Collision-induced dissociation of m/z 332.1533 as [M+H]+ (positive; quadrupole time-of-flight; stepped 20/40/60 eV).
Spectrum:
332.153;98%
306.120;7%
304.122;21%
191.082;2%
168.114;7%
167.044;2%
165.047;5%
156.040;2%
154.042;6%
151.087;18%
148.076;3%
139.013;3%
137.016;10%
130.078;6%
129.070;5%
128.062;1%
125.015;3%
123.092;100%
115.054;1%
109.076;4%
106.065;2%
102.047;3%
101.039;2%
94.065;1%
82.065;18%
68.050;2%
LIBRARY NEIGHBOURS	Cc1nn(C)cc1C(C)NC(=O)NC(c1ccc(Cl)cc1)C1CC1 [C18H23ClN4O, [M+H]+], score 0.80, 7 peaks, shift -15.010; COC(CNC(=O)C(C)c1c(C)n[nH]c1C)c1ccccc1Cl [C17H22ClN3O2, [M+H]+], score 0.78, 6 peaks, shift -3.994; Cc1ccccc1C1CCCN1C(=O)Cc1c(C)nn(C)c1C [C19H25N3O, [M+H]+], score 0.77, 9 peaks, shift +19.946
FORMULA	C18H22ClN3O
DIAGNOSTIC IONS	125.015 = chlorobenzyl
GROUPS	amide, benzene ring, pyrazole, aryl chloride
SMILES	Cc1nn(C)c(C)c1CC(=O)NC1(c2ccc(Cl)cc2)CCC1
